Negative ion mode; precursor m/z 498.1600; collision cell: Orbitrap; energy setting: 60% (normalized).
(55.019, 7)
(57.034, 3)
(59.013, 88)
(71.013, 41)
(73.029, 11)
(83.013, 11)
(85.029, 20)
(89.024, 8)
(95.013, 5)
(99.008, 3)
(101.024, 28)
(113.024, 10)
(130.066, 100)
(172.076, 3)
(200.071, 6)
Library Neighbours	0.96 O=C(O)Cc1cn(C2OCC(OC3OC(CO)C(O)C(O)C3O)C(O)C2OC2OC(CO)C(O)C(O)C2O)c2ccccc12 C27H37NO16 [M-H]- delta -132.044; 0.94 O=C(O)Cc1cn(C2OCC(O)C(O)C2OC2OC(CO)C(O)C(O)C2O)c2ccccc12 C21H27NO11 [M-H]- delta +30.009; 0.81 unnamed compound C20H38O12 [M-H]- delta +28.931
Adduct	[M-H]-
Neutral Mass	499.1690
Formula	C22H29NO12
Fragments	130.066 C9H8N-, 71.013 C3H3O2-, 59.013 C2H3O2-
Diagnostic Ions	113.024 = hexuronic-acid or hexose ring fragment; 59.013 = acetate or sugar cross-ring ion
Class	Nucleoside and nucleotide analogues / 1-pyranosylindoles
Smiles	O=C(O)Cc1cn(C2OC(CO)C(O)C(O)C2OC2OC(CO)C(O)C(O)C2O)c2ccccc12
